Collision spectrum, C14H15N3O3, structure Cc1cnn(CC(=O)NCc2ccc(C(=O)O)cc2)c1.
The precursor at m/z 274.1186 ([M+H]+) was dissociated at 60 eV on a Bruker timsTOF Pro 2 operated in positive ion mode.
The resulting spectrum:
107.050 , 100 "C7H7O+" | 77.039 , 49 "C6H5+" | 79.054 , 11 "C6H7+" | 95.060 , 10 "C5H7N2+" | 135.045 , 7 "C8H7O2+"
CCS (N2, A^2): 170.4
